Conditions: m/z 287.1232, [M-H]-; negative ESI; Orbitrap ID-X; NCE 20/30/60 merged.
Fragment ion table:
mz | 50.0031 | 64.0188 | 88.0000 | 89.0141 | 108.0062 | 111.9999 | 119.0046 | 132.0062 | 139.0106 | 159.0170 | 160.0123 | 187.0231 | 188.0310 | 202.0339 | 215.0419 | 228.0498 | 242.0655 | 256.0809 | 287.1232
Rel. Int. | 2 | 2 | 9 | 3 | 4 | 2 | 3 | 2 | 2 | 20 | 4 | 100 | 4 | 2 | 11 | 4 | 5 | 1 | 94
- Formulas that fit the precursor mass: C11H23F2O4P (+1.0 ppm), C11H15F3N6 (-1.9 ppm), C10H19F3N2O4 (+2.7 ppm), C15H25ClOS (-3.4 ppm); 14 CHNOPSFCl formulas within 5 ppm
- Elemental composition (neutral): C11H15F3N6
- Major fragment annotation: 242.0655 C9H7F3N5-, 228.0498 C8H5F3N5-, 215.0419 C7H4F3N5-, 187.0231 C6H2F3N4-
- Predicted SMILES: CCN(C)CCNc1ccc2nnc(C(F)(F)F)n2n1
